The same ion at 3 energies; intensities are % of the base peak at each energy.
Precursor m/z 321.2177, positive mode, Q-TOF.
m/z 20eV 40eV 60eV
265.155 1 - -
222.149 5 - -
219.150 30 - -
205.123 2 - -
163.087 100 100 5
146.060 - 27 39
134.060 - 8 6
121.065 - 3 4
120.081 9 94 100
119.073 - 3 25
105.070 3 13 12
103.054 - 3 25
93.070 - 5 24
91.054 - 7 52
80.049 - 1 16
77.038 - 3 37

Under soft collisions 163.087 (C9H11N2O+) leads; under hard collisions 120.081 (C8H10N+) leads.
1. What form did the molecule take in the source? [M+H]+
2. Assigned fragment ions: 219.150 C13H19N2O+, 163.087 C9H11N2O+, 146.060 C9H8NO+, 120.081 C8H10N+, 119.073 C8H9N+, 105.070 C8H9+, 103.054 C8H7+, 93.070 C7H9+
3. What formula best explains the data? C18H28N2O3
4. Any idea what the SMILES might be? CC(C)(C)NC(=O)NCc1cccc(COC2CCOCC2)c1
